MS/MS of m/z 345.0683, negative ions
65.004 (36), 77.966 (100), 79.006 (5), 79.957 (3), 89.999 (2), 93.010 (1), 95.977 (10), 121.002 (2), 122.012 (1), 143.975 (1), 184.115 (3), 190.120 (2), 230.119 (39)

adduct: [M-H]-
neutral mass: 346.0754
candidate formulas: C14H19ClN2O4S (+0.5 ppm), C17H15ClF4O (+2.4 ppm), C14H12FN6O2P (+3.6 ppm), C17H21Cl2FS (+8.9 ppm); 114 CHNOPSFCl formulas within 10 ppm
formula: C14H19ClN2O4S
precursor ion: C14H18ClN2O4S-
fragments: 230.119 C14H16NO2-, 77.966 NO2S-, 65.004 C4HO-
smiles: CC(NC(=O)c1cc(S(N)(=O)=O)c(Cl)o1)C1CC2CCC1C2
instrument: Bruker timsTOF Pro 2
collision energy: 60 eV
ccs: 190.3
